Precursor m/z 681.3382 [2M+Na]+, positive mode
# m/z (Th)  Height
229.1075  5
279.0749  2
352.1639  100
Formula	C18H23N3O3
Precursor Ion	C36H46N6NaO6+
Fragments	352.1639 C18H23N3NaO3+
Smiles	Cc1ccc(OCc2nc(C3CC3)no2)c(C(=O)NCC(C)C)c1
Instrument	Bruker timsTOF Pro 2
Collision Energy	40 eV
Ccs	256.6
